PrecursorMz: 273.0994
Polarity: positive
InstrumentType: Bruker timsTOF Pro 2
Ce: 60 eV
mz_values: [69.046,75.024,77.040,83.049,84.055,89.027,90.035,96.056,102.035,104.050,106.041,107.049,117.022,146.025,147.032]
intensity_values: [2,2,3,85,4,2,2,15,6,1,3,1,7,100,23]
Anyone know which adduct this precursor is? [M+H]+. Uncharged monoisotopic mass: 272.0909. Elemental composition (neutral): C13H12N4O3. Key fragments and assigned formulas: 146.025 C8H4NO2+; 106.041 C5H4N3+; 102.035 C7H4N+; 96.056 C4H6N3+; 77.040 C6H5+. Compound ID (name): 2-(4-cyano-2-methoxyphenoxy)-N-(1H-pyrazol-3-yl)acetamide. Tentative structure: COc1cc(C#N)ccc1OCC(=O)Nc1cc[nH]n1.
